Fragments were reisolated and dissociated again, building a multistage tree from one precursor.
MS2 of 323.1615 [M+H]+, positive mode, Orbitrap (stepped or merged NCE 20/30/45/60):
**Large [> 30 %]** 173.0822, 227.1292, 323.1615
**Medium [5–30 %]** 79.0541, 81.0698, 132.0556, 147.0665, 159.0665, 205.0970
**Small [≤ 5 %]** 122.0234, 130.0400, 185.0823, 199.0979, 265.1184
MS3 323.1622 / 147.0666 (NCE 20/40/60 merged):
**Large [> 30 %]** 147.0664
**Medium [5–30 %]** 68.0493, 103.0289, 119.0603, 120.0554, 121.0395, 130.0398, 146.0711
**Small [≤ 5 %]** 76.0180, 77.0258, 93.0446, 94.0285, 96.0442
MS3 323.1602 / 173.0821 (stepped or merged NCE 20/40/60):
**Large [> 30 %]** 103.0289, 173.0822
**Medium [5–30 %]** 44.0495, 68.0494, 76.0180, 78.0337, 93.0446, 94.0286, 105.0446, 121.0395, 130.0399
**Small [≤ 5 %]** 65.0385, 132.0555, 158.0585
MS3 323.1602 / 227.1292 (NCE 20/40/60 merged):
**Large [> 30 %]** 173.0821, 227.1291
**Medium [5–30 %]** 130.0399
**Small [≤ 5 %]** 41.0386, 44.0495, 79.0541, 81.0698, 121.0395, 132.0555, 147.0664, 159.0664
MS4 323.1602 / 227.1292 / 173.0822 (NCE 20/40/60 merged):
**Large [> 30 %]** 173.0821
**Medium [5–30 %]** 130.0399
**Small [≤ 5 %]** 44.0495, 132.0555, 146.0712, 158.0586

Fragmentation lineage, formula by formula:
C17H19N6O+, minus C10H12N2O gives C7H7N4+
C17H19N6O+, minus C8H10N2O gives C9H9N4+
C17H19N6O+, minus C4H4N2O gives C13H15N4+, minus C4H6 gives C9H9N4+
formula	C17H18N6O
smiles	n1cccnc1OCC1CCCN(c2ncnc3ncccc23)C1
